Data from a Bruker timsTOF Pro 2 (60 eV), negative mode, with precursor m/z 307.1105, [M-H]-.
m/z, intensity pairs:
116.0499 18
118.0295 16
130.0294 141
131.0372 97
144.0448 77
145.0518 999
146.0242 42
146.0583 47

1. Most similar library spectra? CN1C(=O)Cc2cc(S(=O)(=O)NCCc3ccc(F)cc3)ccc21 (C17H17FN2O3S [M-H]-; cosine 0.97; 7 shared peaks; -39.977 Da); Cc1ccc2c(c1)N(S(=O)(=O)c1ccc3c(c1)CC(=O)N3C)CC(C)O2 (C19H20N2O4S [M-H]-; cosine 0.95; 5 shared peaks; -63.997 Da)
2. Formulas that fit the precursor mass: C12H22Cl2N4O (+2.3 ppm), C10H21ClN6OS (-2.7 ppm), C12H21ClF4O2 (+3.8 ppm), C15H20N2O3S (-5.5 ppm), C10H17F5N2O3 (+6.0 ppm); 43 CHNOPSFCl formulas within 10 ppm
3. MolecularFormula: C15H20N2O3S
4. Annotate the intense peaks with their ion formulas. 145.0518 C9H7NO-; 144.0448 C9H6NO-; 131.0372 C8H5NO-; 130.0294 C8H4NO-
5. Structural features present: lactam, sulfonamide, benzene ring
6. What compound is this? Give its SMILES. CCC1(CNS(=O)(=O)c2ccc3c(c2)CC(=O)N3C)CC1
